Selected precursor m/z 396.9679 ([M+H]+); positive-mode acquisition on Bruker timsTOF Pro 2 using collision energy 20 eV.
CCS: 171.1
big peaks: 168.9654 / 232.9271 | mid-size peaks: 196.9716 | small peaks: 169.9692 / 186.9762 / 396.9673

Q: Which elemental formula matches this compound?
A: C12H11BrF2N2O4S
Q: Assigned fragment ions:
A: 232.9271 C7H6BrO2S+
Q: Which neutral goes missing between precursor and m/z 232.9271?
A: C5H6F2N2O2
Q: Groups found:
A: sulfonamide, benzene ring, aryl bromide
Q: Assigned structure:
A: Cc1ccc(Br)cc1S(=O)(=O)Nc1c(OC(F)F)noc1C
Q: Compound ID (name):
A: 5-bromo-N-[3-(difluoromethoxy)-5-methyl-1,2-oxazol-4-yl]-2-methylbenzene-1-sulfonamide
